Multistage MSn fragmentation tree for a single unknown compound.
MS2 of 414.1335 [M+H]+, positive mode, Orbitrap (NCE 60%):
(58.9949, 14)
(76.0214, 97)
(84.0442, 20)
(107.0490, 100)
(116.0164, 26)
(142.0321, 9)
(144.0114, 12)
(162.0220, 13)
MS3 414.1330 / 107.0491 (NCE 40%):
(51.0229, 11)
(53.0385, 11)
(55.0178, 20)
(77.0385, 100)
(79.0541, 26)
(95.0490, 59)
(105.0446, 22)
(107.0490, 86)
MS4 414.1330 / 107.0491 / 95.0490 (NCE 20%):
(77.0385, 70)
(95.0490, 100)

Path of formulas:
C17H24N3O7S+, minus C10H17N3O6S gives C7H7O+, minus C gives C6H7O+
1. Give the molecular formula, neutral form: C17H23N3O7S
2. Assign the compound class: Organic acids and derivatives / Carboxylic acids and derivatives
3. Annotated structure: NC(CCC(=O)NC(CSCc1ccc(O)cc1)C(=O)NCC(=O)O)C(=O)O
4. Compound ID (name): S-(4-Hydroxybenzyl)glutathione
